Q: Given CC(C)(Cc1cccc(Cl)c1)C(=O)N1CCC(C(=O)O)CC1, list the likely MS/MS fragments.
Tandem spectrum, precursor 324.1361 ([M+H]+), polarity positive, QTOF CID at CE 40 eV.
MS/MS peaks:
strong (>30%): 125.0159
medium (5-30%): 139.0318 167.0633
weak (<5%): 112.0763 128.0713
